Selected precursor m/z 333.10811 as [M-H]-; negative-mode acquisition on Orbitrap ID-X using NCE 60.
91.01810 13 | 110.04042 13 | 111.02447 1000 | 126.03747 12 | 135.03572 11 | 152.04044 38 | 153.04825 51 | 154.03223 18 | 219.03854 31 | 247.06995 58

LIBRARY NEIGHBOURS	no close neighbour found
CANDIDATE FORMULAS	C9H21ClF2N6OS (-0.1 ppm), C17H16F6 (-0.7 ppm), C17H19FN2O2S (+0.8 ppm), C12H20ClFN6S (+3.3 ppm), C9H23N2O9P (+3.8 ppm); 36 CHNOPSFCl formulas within 5 ppm
FORMULA	C17H19FN2O2S
SMILES	CCC(Oc1ccc(F)cc1)C(=O)Nc1nc2c(s1)CCCC2
NAME	2-(4-fluorophenoxy)-N-(4,5,6,7-tetrahydro-1,3-benzothiazol-2-yl)butanamide
